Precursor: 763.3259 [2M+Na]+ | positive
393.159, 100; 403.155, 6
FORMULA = C24H22N2O2
INSTRUMENT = Bruker timsTOF Pro 2
COLLISION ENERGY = stepped 20/40/60 eV
CCS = 277.7
